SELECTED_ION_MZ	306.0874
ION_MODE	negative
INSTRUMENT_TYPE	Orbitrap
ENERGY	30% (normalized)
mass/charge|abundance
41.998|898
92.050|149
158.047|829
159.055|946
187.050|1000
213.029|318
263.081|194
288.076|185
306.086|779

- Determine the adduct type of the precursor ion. [M-H]-
- Candidate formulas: C11H14N7O2P (+0.1 ppm), C12H13F4N3O2 (+0.9 ppm), C10H10FN9O2 (+1.7 ppm), C17H13N3O3 (-3.3 ppm), C8H15FN7O3P (-3.7 ppm); 23 CHNOPSFCl formulas within 5 ppm
- Empirical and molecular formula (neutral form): C17H13N3O3
- Major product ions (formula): 187.050 C10H7N2O2-; 159.055 C9H7N2O-; 41.998 CNO-
- Class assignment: Benzene and substituted derivatives / Anilides
- Elucidated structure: Nc1nc2cc3c(cc2cc1C(=O)Nc1ccccc1)OCO3
- Assigned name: 6-amino-N-phenyl[1,3]dioxolo[4,5-g]quinoline-7-carboxamide
